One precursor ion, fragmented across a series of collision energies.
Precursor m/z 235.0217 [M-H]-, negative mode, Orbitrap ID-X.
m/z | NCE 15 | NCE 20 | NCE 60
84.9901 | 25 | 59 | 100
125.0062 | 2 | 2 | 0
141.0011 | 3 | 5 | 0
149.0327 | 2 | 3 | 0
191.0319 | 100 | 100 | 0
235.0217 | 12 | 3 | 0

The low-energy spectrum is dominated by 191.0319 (C8H6F3O2-), the high-energy spectrum by 84.9901 (CF3O-).
fragments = 191.0319 C8H6F3O2-, 84.9901 CF3O-
formula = C9H7F3O4
smiles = O=C(O)C(O)c1cccc(OC(F)(F)F)c1
